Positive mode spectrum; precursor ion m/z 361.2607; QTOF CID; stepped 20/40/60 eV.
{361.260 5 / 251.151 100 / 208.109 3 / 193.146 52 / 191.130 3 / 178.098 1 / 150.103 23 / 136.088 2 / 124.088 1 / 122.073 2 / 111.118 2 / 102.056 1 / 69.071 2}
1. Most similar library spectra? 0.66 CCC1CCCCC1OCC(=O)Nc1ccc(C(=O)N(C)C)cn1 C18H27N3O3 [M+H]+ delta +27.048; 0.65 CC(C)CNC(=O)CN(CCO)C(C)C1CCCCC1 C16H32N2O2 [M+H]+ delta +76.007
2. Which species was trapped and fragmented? [M+H]+
3. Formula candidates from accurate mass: C18H37N2O3P (-2.1 ppm), C20H32N4O2 (+2.5 ppm), C15H32F4N4O (+6.1 ppm), C20H37FO2S (+10.0 ppm); 18 CHNOPSFCl formulas within 10 ppm
4. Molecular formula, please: C20H32N4O2
5. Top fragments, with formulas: 251.151 C12H19N4O2+; 193.146 C10H17N4+; 191.130 C10H15N4+; 150.103 C8H12N3+
6. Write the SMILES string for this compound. CCC1CCCCC1OCC(=O)N1CCN(c2cc(C3CC3)n[nH]2)CC1
